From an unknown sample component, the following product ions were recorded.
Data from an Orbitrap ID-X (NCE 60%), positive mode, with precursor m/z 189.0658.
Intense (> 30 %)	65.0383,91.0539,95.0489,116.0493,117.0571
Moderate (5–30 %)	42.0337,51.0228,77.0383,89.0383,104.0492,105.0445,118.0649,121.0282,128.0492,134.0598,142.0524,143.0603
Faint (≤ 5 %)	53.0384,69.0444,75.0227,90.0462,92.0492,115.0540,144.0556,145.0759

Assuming [M+H]+, subtracting the adduct gives 189.0658 - 1.0073 = 188.0585 Da for the neutral.
Entry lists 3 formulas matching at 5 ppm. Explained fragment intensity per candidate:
C10H8N2O2 -0.3 ppm, 99%
C7H12ClF3 +3.0 ppm, 0%
C5H9ClN6 +4.3 ppm, 22%
Result: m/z 95.0489 explained (C6H7O+, C10H8N2O2); not explained (C5H9ClN6).
C10H8N2O2 explains the most fragment signal, so it is taken as the formula (-0.3 ppm, 8 rings plus double bonds).
Annotated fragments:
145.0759 C9H9N2+, loss of carbon dioxide (CO2)
143.0603 C9H7N2+, loss of formic acid (or H2O + CO) (CH2O2)
142.0524 C9H6N2+, loss of CH3O2
128.0492 C9H6N+, loss of CH3NO2
121.0282 C7H5O2+, loss of C3H4N2
95.0489 C6H7O+, loss of C4H2N2O
89.0383 C7H5+, loss of C3H4N2O2
77.0383 C6H5+, loss of C4H4N2O2; phenyl
75.0227 C6H3+, loss of C4H6N2O2
Confirmed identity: 3-(1H-pyrazol-1-yl)benzoic acid, C10H8N2O2, O=C(O)c1cccc(-n2cccn2)c1
